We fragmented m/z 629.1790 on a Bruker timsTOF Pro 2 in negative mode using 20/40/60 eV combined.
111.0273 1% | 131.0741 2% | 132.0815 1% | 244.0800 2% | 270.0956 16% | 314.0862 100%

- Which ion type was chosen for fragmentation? [2M-H]-
- What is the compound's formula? C17H17NO3S
- Precursor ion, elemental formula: C34H33N2O6S2-
- Proposed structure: O=C(CCc1cccs1)Nc1ccc(C2CC2C(=O)O)cc1
- What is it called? rac-(1R,2R)-2-{4-[3-(thiophen-2-yl)propanamido]phenyl}cyclopropane-1-carboxylic acid
